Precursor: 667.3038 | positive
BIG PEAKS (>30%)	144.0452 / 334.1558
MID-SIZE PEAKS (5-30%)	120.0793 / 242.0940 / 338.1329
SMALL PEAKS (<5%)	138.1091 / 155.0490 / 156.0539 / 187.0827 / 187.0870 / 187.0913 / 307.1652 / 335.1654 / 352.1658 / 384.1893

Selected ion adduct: [2M+H]+. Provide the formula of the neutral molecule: C20H19N3O2. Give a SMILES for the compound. c1(C(=O)N2CCNC(=O)C2c2ccccc2C)cccc(CC#N)c1. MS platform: Bruker timsTOF Pro 2. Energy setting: 20/40/60 eV combined. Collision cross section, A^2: 258.2.
